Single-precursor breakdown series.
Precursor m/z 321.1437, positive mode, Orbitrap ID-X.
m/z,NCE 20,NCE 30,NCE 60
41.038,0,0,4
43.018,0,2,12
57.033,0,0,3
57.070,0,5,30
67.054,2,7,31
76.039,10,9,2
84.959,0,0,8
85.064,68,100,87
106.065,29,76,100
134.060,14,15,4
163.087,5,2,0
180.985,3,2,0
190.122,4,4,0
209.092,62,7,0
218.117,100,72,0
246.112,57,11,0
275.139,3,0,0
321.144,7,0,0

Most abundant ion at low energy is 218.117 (C13H16NO2+); at high energy it is 106.065 (C7H8N+).
Adduct: [M+H]+
Formula: C16H20N2O5
Smiles: O=C(O)CNC(=O)Cc1ccc(NC(=O)C2CCCCO2)cc1
